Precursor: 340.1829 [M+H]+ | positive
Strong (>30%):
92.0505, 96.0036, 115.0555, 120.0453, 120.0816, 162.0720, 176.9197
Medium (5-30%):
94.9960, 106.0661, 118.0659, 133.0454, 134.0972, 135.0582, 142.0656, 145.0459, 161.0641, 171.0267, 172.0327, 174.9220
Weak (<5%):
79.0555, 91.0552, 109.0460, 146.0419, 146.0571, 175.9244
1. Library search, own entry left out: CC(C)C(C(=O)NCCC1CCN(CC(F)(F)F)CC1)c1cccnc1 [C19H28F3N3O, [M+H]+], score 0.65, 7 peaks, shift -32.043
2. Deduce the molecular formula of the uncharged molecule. C20H22FN3O
3. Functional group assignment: amide, benzene ring, pyridine, indole, aryl fluoride
4. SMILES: CC(C)C(C(=O)NCCc1c[nH]c2cc(F)ccc12)c1cccnc1
5. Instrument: Bruker timsTOF Pro 2
6. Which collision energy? 60 eV
7. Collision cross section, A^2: 174.1
